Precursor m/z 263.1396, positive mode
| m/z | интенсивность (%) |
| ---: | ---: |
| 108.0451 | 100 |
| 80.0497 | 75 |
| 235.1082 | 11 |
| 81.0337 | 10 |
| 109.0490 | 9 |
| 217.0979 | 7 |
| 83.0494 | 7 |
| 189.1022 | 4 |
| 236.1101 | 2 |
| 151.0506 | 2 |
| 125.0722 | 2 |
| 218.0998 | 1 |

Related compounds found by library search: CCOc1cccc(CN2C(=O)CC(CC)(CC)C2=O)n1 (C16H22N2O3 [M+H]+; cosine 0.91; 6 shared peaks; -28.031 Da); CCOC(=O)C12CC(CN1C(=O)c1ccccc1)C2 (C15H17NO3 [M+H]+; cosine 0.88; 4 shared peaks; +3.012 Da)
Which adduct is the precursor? [M+H]+
Molecular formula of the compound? C14H18N2O3
Formula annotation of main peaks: 235.1082 C12H15N2O3+; 108.0451 C6H6NO+; 80.0497 C5H6N+
Output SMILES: CCOc1cccc(CN2C(=O)C(C)C(C)C2=O)n1
MS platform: Bruker timsTOF Pro 2
CE: 40 eV
Collision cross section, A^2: 157.9
